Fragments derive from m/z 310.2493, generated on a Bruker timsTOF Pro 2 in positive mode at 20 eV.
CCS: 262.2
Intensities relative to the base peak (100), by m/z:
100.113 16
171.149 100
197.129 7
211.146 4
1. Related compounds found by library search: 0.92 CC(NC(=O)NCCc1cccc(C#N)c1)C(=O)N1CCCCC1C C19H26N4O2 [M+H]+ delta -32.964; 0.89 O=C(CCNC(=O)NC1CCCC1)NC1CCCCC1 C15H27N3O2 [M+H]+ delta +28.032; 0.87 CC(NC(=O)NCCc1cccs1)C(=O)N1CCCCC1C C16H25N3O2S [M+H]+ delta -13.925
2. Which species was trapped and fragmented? [M+H]+
3. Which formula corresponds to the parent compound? C17H31N3O2
4. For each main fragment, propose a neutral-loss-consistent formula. 211.146 C11H19N2O2+, 197.129 C10H17N2O2+, 171.149 C9H19N2O+, 100.113 C6H14N+
5. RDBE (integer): 4
6. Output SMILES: CC(NC(=O)NC1CCCCCC1)C(=O)N1CCCCC1C
7. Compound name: 1-cycloheptyl-3-[1-(2-methylpiperidin-1-yl)-1-oxopropan-2-yl]urea
